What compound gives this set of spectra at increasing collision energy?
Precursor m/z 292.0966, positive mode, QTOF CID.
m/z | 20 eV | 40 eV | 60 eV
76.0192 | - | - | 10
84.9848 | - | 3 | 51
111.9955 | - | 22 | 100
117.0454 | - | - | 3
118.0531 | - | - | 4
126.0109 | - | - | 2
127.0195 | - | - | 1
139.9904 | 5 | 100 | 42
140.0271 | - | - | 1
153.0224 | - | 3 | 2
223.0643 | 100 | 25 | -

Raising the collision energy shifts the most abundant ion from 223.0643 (C11H12ClN2O+) to 111.9955 (C5H3ClN+).
Identify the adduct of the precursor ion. [M+H]+. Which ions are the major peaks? 223.0643 C11H12ClN2O+, 139.9904 C6H3ClNO+, 111.9955 C5H3ClN+. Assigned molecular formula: C13H14ClN5O. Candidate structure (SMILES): O=C(c1ccncc1Cl)N1CCCC1Cn1ccnn1. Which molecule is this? 3-chloro-4-[(2S)-2-[(1H-1,2,3-triazol-1-yl)methyl]pyrrolidine-1-carbonyl]pyridine.
